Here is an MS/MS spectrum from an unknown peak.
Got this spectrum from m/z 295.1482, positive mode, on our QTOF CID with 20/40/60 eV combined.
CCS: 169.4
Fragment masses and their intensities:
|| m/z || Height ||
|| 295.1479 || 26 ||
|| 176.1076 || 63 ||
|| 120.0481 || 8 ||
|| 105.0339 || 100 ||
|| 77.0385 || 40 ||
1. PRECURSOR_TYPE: [M+H]+
2. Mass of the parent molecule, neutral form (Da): 294.1402
3. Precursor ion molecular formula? C15H23N2O2S+
4. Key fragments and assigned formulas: 176.1076 C11H14NO+; 120.0481 C4H10NOS+; 105.0339 C7H5O+; 77.0385 C6H5+
5. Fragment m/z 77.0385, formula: C6H5+
6. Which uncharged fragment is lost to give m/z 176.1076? C4H9NOS
7. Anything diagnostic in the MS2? 105.0339 = benzoyl, 77.0385 = phenyl
8. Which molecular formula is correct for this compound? C15H22N2O2S
9. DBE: 6
10. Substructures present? amide, tertiary amine, benzene ring
11. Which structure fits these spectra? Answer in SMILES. CC(C)(CNC(=O)c1ccccc1)N1CCS(=O)CC1
